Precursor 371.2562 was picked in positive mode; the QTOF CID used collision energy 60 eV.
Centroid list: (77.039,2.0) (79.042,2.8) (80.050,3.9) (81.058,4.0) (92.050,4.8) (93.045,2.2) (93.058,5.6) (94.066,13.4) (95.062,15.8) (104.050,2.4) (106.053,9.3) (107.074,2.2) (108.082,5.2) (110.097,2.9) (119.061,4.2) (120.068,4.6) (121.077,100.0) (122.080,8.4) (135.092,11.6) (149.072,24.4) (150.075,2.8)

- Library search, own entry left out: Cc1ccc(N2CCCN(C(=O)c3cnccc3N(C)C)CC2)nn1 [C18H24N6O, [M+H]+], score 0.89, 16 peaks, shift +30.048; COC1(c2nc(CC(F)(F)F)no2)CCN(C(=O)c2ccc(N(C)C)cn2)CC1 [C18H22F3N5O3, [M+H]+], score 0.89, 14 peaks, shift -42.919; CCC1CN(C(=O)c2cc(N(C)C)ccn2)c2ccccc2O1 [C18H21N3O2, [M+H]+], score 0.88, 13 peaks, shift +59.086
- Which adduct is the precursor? [M+H]+
- Candidate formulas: C20H30N6O (+2.2 ppm), C18H35N4O2P (-2.3 ppm), C20H35FN2OS (+9.5 ppm); 28 CHNOPSFCl formulas within 10 ppm
- Molecular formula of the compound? C20H30N6O
- Assign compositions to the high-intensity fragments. 149.072 C8H9N2O+; 121.077 C7H9N2+; 95.062 C5H7N2+
- Which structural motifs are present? amide, tertiary amine, pyridine, piperidine, pyrazole
- Report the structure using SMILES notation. CN(CC1CCCN(C)C1c1cnn(C)c1)C(=O)c1ccc(N(C)C)cn1
